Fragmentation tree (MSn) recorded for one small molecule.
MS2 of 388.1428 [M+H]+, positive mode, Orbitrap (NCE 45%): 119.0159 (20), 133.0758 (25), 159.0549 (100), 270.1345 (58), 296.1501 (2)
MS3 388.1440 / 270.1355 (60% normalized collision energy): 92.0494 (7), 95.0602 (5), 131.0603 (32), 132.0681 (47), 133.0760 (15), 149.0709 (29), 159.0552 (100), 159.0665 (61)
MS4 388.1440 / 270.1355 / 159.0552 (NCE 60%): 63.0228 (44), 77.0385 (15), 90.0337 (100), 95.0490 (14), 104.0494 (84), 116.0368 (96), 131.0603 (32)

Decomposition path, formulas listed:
C18H22N5O3S+, minus C4H6O2S gives C14H16N5O+, minus C5H9N3 gives C9H7N2O+
{"formula": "C18H21N5O3S", "smiles": "Cc1nn(C2CCS(=O)(=O)C2)c(C)c1NC(=O)c1ccc2c(c1)ncn2C"}
